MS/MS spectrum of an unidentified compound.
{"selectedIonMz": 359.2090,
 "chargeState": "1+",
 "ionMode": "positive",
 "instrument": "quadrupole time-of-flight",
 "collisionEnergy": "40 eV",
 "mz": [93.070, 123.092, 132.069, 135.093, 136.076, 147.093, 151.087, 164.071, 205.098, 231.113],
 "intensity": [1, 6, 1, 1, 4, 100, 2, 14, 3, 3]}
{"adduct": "[M+H]+", "precursor_ion": "C19H27N4O3+", "formula": "C19H26N4O3", "groups": "amide, phenol, methoxy, pyridine, pyrrolidine, imidazole", "smiles": "COC1CC(c2nc(C)c(C)[nH]2)N(C(=O)c2cc(O)nc(C(C)C)c2)C1"}
